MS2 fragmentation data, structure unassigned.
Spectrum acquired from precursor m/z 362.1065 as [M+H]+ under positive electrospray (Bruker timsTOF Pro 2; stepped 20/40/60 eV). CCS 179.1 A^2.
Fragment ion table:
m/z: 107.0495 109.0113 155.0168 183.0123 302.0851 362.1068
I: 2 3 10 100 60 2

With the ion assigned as [M+H]+, the free molecule has mass 362.1065 - 1.0073 = 361.0992.
Accurate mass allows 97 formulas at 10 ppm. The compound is C18H19NO5S (+2.3 ppm, 10 rings plus double bonds).
The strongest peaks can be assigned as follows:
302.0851 C16H16NO3S+, loss of C2H4O2
183.0123 C8H7O3S+, loss of C10H13NO2
155.0168 C7H7O2S+, loss of C11H13NO3
Structure: COC(=O)C(Cc1ccccc1)NC(=O)c1cccc(S(C)(=O)=O)c1 (C18H19NO5S).
Any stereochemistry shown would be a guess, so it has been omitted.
